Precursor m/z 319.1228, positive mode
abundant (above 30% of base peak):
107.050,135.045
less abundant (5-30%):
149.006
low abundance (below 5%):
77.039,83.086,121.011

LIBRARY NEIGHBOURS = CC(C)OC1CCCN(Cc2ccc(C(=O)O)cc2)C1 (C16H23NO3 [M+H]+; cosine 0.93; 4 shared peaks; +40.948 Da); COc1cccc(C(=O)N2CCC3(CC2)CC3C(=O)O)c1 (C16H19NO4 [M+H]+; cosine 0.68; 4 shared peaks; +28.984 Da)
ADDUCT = [M+H]+
CANDIDATE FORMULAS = C15H18N4O2S (+1.5 ppm), C12H25ClFO4P (-2.4 ppm), C10H13F3N8O (-2.9 ppm), C8H23N4O5PS (+8.9 ppm); 60 CHNOPSFCl formulas within 10 ppm
FORMULA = C15H18N4O2S
DIAGNOSTIC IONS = 77.039 = phenyl
RDBE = 9
SMILES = O=C(O)c1ccc(CSc2nnnn2C2CCCCC2)cc1
INSTRUMENT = Bruker timsTOF Pro 2
COLLISION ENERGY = 40 eV
CCS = 176.4
